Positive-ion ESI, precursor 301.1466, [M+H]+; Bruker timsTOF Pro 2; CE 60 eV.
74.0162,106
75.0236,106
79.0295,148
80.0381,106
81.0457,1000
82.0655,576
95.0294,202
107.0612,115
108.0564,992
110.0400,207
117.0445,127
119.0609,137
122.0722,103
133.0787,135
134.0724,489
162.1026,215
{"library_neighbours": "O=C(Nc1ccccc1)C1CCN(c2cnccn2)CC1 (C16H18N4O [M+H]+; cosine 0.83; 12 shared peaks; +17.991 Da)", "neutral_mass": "300.1386", "formula": "C16H17FN4O", "smiles": "O=C(Nc1cccc(F)c1)C1CCN(c2cnccn2)CC1", "name": "N-(3-fluorophenyl)-1-(pyrazin-2-yl)piperidine-4-carboxamide"}
